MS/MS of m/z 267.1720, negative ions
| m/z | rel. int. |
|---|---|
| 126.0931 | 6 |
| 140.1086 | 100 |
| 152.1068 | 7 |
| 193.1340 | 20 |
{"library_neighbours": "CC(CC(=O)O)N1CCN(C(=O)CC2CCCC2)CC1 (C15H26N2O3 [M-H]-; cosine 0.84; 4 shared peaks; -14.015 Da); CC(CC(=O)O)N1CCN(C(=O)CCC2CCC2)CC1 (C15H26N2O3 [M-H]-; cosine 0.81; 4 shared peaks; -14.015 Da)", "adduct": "[M-H]-", "formula": "C14H24N2O3", "fragments": "193.1340 C11H17N2O-; 152.1068 C9H14NO-; 140.1086 C8H14NO-; 126.0931 C7H12NO-", "groups": "carboxylic acid, amide, tertiary amine, piperazine", "smiles": "O=C(O)CCN1CCN(C(=O)C2CCCCC2)CC1", "instrument": "Bruker timsTOF Pro 2", "collision_energy": "40 eV", "ccs": "178.9"}
